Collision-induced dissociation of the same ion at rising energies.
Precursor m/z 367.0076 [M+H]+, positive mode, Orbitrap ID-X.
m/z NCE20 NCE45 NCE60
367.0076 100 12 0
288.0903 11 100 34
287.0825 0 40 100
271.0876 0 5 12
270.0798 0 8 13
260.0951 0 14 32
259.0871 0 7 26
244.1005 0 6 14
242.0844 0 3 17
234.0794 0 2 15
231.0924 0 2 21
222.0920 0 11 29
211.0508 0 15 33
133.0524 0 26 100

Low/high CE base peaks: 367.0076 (C18H12BrN2O2+) / 287.0825 (C18H11N2O2+).
Which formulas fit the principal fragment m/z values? 288.0903 C18H12N2O2+; 287.0825 C18H11N2O2+; 271.0876 C18H11N2O+; 270.0798 C18H10N2O+; 260.0951 C17H12N2O+; 259.0871 C17H11N2O+; 244.1005 C17H12N2+; 242.0844 C17H10N2+. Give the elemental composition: C18H11BrN2O2. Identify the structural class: Pyridines and derivatives / Phenylpyridines. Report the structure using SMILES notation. c1cccc(-c2cc(-c3cc(Br)ccc3O)[nH]c(=O)c2C#N)c1. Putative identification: TCS PIM-1 1.
